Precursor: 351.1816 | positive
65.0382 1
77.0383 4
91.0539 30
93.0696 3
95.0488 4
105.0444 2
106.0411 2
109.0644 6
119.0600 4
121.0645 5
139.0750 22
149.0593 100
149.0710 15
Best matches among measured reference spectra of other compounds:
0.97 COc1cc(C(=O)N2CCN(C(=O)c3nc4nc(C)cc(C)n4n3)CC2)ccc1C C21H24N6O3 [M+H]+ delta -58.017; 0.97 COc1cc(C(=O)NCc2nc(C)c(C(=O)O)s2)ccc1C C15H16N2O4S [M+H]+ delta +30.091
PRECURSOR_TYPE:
[M+H]+
Formula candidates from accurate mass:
C20H22N4O2 (+0.1 ppm), C20H30OS2 (+1.5 ppm), C15H25F3N4S (-2.5 ppm), C17H23FN4O3 (-3.1 ppm); 23 CHNOPSFCl formulas within 5 ppm
Which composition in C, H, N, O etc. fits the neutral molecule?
C20H22N4O2
Annotated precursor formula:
C20H23N4O2+
Functional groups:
amide; methoxy; benzene ring; pyridine; pyrrolidine; imidazole
Proposed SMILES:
C1C(c2nc3cccnc3n2C)CCN1C(=O)c1ccc(C)c(OC)c1
Which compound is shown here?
1-(3-METHOXY-4-METHYLBENZOYL)-3-{3-METHYL-3H-IMIDAZO[4,5-B]PYRIDIN-2-YL}PYRROLIDINE
MS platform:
Orbitrap ID-X
Collision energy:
NCE 60%
